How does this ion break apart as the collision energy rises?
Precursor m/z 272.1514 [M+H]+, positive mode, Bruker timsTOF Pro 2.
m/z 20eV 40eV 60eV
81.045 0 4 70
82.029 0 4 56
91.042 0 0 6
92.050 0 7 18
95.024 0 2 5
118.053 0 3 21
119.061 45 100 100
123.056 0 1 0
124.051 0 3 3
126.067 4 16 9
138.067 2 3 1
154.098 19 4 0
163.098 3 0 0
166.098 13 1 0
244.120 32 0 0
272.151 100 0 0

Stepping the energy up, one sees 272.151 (C14H18N5O+) lose its lead to 119.061 (C7H7N2+).
Question: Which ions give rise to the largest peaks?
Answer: 244.120 C12H14N5O+, 166.098 C8H12N3O+, 154.098 C7H12N3O+, 126.067 C5H8N3O+, 119.061 C7H7N2+, 118.053 C7H6N2+, 81.045 C4H5N2+
Question: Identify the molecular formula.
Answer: C14H17N5O
Question: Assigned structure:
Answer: C#CCn1cc(CN(C)c2cc(OCC)ncn2)cn1
